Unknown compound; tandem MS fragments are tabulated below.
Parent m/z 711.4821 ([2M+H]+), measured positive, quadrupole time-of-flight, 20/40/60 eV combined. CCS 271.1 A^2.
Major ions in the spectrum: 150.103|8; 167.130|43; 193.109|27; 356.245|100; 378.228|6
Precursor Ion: C40H59N10O2+
Fragments: 356.245 C20H30N5O+, 193.109 C9H13N4O+, 167.130 C8H15N4+
Formula: C20H29N5O
Smiles: CC(C)c1ccc(CCNC(=O)NCc2nnc3n2CCCCC3)cc1
